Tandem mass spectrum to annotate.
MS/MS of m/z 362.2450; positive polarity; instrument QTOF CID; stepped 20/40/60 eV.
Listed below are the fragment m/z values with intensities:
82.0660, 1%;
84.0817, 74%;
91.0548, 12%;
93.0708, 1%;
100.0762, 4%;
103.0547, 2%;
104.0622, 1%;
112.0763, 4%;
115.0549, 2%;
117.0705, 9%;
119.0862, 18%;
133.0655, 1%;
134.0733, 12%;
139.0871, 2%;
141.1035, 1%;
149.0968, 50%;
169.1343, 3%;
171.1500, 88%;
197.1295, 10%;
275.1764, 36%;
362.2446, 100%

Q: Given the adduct [M+H]+, what is the neutral mass? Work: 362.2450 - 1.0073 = 361.2377 Da.
We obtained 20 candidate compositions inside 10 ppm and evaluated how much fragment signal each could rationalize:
C20H31N3O3 +3.3 ppm, 76%
C14H32N7O2P +6.1 ppm, 72%
C15H29F2N7O -6.8 ppm, 59%
C13H28FN9O2 +7.5 ppm, 72%
The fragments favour C20H31N3O3 (+3.3 ppm; RDBE 7).
Can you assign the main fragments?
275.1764 C16H23N2O2+, loss of morpholine (C4H9NO)
171.1500 C9H19N2O+, loss of C11H13NO2
149.0968 C10H13O+, loss of C10H19N3O2
134.0733 C7H8N3+, loss of C13H24O3
119.0862 C9H11+, loss of C11H21N3O3
91.0548 C7H7+, loss of C13H25N3O3; benzyl/tropylium
84.0817 C5H10N+, loss of C15H22N2O3
Verdict: (2S)-N-[2-(2-methoxy-5-methylphenyl)ethyl]-2-[(morpholin-4-yl)methyl]pyrrolidine-1-carboxamide, formula C20H31N3O3, SMILES COc1ccc(C)cc1CCNC(=O)N1CCCC1CN1CCOCC1.
The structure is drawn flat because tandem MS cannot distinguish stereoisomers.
